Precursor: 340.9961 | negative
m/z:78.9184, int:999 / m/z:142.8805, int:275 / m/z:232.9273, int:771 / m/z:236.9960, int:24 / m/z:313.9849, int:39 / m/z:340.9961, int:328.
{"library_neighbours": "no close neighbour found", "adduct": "[M-H]-", "formula": "C13H15BrN2O2S", "precursor_ion": "C13H14BrN2O2S-", "smiles": "Cc1cccc(S(=O)(=O)NC2(C#N)CC2(C)C)c1Br", "instrument": "Orbitrap ID-X", "collision_energy": "merged NCE 20/30/60"}
